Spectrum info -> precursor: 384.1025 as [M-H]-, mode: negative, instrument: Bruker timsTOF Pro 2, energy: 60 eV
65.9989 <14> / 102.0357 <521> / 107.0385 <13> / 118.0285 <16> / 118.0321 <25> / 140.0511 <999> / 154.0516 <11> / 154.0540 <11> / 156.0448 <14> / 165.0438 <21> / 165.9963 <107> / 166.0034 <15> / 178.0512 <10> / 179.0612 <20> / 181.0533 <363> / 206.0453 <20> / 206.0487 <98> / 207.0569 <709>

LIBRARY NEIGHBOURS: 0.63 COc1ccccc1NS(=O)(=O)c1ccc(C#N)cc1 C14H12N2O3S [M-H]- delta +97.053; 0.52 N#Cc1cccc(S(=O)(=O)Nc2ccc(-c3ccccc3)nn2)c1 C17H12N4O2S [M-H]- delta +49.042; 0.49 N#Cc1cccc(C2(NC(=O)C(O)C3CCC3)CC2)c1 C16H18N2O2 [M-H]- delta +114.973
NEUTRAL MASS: 385.1096
FORMULA: C19H19N3O4S
GROUPS: amide; aniline nitrogen; nitrile; sulfonamide; benzene ring; pyrrolidine
SMILES: N#Cc1cccc(S(=O)(=O)Nc2cccc(OCC(=O)N3CCCC3)c2)c1
